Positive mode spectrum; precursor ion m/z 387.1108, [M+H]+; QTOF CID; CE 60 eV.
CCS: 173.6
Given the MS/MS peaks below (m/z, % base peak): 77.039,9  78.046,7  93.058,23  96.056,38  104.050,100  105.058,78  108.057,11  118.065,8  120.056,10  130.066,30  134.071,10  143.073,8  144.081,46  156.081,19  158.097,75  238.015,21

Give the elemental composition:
C16H17F3N4O2S
Which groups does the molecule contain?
sulfone; aniline nitrogen; benzene ring; piperidine; trifluoromethyl
Structure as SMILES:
O=S(=O)(c1ccccc1N1CCC(Nc2cccnn2)CC1)C(F)(F)F
